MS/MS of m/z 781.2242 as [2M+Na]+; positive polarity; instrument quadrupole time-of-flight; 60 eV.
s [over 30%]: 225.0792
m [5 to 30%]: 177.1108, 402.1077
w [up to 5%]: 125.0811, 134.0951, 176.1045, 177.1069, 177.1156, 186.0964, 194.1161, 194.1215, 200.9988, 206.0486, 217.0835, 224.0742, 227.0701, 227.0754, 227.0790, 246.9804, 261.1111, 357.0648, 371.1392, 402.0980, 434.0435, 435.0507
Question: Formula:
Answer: C15H20F3N3O3S
Question: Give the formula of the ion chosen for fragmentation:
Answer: C30H40F6N6NaO6S2+
Question: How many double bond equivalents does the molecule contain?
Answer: 6
Question: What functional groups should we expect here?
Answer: amide, pyrimidine, trifluoromethyl
Question: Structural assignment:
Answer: CN(C(=O)CS(=O)Cc1nc(O)cc(C(F)(F)F)n1)C1CCCCC1
